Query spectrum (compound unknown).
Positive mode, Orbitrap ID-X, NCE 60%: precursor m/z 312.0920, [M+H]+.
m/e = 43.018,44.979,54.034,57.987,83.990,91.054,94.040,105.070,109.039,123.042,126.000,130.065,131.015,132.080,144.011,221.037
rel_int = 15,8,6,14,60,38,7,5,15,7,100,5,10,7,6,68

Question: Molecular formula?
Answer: C15H13N5OS
Question: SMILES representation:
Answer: Cc1cc(-c2nn3c(CCc4ccccc4)nnc3s2)no1
